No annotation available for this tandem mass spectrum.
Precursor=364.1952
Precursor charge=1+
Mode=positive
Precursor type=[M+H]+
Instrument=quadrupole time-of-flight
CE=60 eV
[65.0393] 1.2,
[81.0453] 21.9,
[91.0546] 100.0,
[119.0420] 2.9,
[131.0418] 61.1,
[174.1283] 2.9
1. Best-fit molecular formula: C18H23F2N5O
2. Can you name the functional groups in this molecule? tertiary amine, urea, benzene ring, piperidine, imidazole
3. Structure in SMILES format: O=C(NCc1nccn1C(F)F)NC1CCCN(Cc2ccccc2)C1
